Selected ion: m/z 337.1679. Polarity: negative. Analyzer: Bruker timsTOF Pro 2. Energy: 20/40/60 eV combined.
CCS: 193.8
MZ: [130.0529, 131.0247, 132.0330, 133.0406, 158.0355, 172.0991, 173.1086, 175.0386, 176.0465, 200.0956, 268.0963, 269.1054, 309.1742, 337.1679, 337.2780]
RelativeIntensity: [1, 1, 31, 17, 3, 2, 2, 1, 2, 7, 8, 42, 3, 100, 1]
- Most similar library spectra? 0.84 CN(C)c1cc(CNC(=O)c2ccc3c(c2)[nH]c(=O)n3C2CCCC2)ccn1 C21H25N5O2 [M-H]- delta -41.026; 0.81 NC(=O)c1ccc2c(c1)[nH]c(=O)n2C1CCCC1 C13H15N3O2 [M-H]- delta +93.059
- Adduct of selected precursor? [M-H]-
- What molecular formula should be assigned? C19H22N4O2
- Write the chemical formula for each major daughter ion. 309.1742 C18H21N4O-; 269.1054 C14H13N4O2-; 268.0963 C14H12N4O2-; 200.0956 C12H12N2O-; 133.0406 C7H5N2O-; 132.0330 C7H4N2O-
- List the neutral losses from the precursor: CO (carbon monoxide) to 309.1742
- What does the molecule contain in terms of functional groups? amide, benzene ring, imidazole
- Which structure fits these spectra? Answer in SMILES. Cn1cccc1CNC(=O)c1ccc2c(c1)[nH]c(=O)n2C1CCCC1
